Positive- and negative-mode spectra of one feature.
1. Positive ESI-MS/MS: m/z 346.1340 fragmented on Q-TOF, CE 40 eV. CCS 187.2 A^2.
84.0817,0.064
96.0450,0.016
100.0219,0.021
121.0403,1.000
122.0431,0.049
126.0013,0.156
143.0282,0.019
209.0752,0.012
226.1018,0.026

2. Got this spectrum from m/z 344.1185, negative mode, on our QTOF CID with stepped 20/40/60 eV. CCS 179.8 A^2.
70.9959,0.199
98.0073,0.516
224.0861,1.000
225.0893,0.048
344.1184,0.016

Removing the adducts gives 345.1267 from 346.1340 as [M+H]+; 345.1258 from 344.1185 as [M-H]-.
Based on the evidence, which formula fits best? C16H19N5O2S
Major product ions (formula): from the [M-H]- precursor, 224.0861 C10H14N3OS-; 98.0073 C4H4NS-
SMILES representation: Cc1ncsc1C(=O)NC1CCN(C(=O)Nc2ccncc2)CC1
What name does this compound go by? 4-(4-methyl-1,3-thiazole-5-amido)-N-(pyridin-4-yl)piperidine-1-carboxamide
